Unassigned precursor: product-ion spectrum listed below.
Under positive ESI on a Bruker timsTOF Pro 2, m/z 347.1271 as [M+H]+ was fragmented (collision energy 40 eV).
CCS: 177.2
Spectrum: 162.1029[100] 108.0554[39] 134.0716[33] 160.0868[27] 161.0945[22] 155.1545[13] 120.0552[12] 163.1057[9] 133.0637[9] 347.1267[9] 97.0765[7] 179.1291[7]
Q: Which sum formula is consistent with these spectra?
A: C17H19ClN4O2
Q: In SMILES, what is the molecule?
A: O=C(COc1ccccc1Cl)NC1CCCN(c2cccnn2)C1
